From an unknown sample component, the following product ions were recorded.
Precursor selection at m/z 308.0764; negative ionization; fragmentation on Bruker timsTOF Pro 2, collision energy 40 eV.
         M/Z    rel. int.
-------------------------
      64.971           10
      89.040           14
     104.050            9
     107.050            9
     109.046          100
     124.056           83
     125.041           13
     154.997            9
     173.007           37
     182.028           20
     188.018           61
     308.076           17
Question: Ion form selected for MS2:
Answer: [M-H]-
Question: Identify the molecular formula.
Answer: C15H16FNO3S
Question: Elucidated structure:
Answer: Cc1c(F)cccc1S(=O)(=O)NCc1cccc(CO)c1
